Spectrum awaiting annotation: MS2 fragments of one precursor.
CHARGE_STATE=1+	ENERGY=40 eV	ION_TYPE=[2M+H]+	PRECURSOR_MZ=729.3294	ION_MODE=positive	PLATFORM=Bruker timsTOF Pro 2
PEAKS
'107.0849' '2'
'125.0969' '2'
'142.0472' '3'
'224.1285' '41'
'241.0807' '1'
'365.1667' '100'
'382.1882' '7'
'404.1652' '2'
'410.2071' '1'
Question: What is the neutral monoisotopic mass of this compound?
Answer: 364.1598
Question: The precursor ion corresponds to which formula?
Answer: C38H45F4N4O6+
Question: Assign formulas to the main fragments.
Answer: 365.1667 C19H23F2N2O3+; 224.1285 C12H18NO3+
Question: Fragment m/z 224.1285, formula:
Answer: C12H18NO3+
Question: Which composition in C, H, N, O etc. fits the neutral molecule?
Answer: C19H22F2N2O3
Question: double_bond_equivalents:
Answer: 9
Question: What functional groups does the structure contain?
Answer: amide, lactam, benzene ring, aryl fluoride
Question: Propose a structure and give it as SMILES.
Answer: O=C(C1CC(=O)N(c2cc(F)cc(F)c2)C1)N1CC(C2CCOCC2)C1
